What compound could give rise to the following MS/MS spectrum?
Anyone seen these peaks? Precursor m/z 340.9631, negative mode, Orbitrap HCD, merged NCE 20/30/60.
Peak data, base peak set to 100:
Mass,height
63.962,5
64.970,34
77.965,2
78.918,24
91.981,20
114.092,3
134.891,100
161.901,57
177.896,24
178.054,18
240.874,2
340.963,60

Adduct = [M-H]-
Fragments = 178.054 C6H12NO3S-, 161.901 C3HBrNS-, 91.981 CH2NO2S-, 78.918 Br-, 64.970 HO2S-
Diagnostic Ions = 78.918 = bromide
Formula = C9H15BrN2O3S2
Rdbe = 3
Smiles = CC(C)CC(O)CNS(=O)(=O)c1sncc1Br
